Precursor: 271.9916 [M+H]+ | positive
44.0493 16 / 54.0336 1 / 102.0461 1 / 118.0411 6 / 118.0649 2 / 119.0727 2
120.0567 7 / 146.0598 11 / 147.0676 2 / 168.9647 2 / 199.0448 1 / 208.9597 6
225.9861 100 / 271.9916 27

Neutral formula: C10H10BrNO3
Structure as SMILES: C1CNC(C(=O)O)c2cc(Br)ccc2O1
Instrument: Orbitrap ID-X
Collision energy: stepped or merged NCE 20/30/60
